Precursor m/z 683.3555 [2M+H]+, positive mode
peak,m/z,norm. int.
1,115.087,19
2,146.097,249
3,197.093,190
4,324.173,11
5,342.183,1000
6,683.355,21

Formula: C19H23N3O3
Fragments: 342.183 C19H24N3O3+; 197.093 C9H13N2O3+; 146.097 C10H12N+
Rdbe: 10
Smiles: O=C(NC1CCCNC1=O)C1CC(=O)N(c2ccc3c(c2)CCC3)C1
Instrument: Bruker timsTOF Pro 2
Collision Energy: stepped 20/40/60 eV
Ccs: 253.0
